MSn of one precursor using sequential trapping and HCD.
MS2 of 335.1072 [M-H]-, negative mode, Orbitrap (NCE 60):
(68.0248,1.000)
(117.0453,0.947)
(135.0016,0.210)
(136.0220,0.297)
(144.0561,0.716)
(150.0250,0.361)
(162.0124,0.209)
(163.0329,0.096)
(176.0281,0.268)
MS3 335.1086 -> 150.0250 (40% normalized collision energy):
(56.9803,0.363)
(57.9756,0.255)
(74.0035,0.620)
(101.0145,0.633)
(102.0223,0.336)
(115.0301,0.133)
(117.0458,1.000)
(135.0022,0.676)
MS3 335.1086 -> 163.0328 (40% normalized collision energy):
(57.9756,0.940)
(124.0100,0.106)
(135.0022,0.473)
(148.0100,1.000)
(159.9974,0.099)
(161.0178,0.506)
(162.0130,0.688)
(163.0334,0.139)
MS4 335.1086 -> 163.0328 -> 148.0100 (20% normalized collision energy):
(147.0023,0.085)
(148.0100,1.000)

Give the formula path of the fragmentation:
C17H15N6S- -(C10H9N4)-> C7H6N2S-
C17H15N6S- -(C9H8N4)-> C8H7N2S- -(CH3)-> C7H4N2S-
Question: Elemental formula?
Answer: C17H16N6S
Question: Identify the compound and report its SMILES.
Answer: c1cc(-n2cncn2)ccc1CNc1ncnc2sc(CC)cc12
